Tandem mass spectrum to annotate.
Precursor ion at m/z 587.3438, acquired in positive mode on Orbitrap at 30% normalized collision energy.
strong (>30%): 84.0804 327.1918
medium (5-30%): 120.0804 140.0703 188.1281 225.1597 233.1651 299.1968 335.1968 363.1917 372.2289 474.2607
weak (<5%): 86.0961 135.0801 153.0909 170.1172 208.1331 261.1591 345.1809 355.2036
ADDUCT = [M+H]+
FORMULA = C31H46N4O7
SMILES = CCC(C)C1NC(=O)C(Cc2ccccc2)NC(=O)C(CCCCCC(=O)C(O)CO)NC(=O)C2CCCCN2C1=O
